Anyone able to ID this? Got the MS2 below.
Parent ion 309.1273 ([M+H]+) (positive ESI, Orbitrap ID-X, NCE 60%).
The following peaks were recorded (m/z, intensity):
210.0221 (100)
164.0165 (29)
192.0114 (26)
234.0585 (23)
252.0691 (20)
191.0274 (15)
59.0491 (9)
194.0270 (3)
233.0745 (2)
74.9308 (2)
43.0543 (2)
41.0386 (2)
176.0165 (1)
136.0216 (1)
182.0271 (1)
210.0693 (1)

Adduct [M+H]+ -> M = 309.1273 - 1.0073 = 308.1200 Da
Taking C15H20N2O3S from the 21 candidates at 5 ppm (+1.8 ppm error, RDBE 7).
MS2 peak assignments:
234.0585 C12H12NO2S+, loss of C3H9NO
194.0270 C9H8NO2S+, loss of C6H13NO
192.0114 C9H6NO2S+, loss of C6H15NO
191.0274 C9H7N2OS+, loss of C6H14O2
164.0165 C8H6NOS+, loss of C7H15NO2
59.0491 C3H7O+, loss of C12H14N2O2S
Top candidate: N-(2-METHOXYETHYL)-2-METHYL-4-OXO-5-PROPYL-4H,5H-THIENO[3,2-C]PYRIDINE-3-CARBOXAMIDE, C15H20N2O3S, SMILES CCCn1ccc2sc(C)c(C(=O)NCCOC)c2c1=O
